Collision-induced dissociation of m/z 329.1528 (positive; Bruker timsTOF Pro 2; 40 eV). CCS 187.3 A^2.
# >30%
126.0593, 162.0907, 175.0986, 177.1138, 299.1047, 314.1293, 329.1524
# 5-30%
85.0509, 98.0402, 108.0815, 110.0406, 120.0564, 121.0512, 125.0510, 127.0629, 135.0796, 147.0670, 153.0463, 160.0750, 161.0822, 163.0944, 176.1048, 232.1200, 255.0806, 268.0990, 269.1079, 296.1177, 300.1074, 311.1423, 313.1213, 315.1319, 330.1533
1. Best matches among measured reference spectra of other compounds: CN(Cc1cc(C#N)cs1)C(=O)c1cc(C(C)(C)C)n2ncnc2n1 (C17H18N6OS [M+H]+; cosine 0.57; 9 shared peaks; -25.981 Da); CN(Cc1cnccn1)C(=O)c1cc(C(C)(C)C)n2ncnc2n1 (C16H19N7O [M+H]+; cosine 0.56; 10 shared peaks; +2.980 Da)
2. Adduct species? [M+H]+
3. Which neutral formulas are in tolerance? C16H17FN6O (+2.2 ppm), C12H22F2N2O6 (+2.8 ppm), C13H21FN6OS (-8.0 ppm); 50 CHNOPSFCl formulas within 10 ppm
4. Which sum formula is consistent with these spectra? C16H17FN6O
5. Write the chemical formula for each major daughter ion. 314.1293 C15H15FN6O+, 311.1423 C16H16FN6+, 299.1047 C14H12FN6O+, 296.1177 C15H13FN6+, 177.1138 C9H13N4+, 153.0463 C7H6FN2O+, 126.0593 C6H7FN2+, 98.0402 C5H5FN+
6. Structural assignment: CC(C)(C)c1cc(C(=O)NCc2ccnc(F)c2)nc2ncnn12
